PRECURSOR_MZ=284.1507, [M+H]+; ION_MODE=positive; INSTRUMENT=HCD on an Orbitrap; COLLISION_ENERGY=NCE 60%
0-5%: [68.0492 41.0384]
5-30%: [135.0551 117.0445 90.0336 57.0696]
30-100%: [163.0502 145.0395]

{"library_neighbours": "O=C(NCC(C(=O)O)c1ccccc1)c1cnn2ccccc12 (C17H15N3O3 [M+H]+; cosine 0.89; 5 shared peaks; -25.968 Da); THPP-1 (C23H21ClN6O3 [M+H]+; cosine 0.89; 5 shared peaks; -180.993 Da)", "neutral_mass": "283.1433", "candidate_formulas": "C15H17N5O (+0.4 ppm), C11H22FNO6 (+1.1 ppm), C15H25NS2 (+2.1 ppm), C12H18FN5O2 (-3.6 ppm), C10H17F4N5 (+5.0 ppm); 7 CHNOPSFCl formulas within 5 ppm", "formula": "C15H17N5O", "precursor_ion": "C15H18N5O+", "groups": "amide; pyridine; imidazole; pyrazole", "smiles": "CC(C)Cn1cc(NC(=O)c2ncn3ccccc23)cn1"}
